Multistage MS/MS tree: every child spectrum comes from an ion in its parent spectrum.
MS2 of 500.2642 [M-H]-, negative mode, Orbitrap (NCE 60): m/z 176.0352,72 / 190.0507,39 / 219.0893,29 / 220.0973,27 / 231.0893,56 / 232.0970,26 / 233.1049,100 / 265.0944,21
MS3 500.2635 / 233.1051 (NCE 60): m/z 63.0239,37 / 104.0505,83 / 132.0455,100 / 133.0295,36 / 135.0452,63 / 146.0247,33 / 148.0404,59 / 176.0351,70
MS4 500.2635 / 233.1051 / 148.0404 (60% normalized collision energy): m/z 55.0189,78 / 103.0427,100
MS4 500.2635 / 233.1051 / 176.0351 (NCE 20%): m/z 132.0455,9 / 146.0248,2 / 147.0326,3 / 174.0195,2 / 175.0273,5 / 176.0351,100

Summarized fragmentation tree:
C28H38NO7-, minus C15H23O4 gives C13H15NO3-, minus C5H9O gives C8H6NO2-
C28H38NO7-, minus C15H23O4 gives C13H15NO3-, minus C4H9 gives C9H6NO3-
Question: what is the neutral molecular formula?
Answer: C28H39NO7
Question: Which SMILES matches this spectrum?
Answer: CC(C)C(C(=O)O)N1Cc2c(cc(O)c3c2OC2(C3)C(C)CCC3C(C)(C)C(O)C(O)CC32C)C1=O
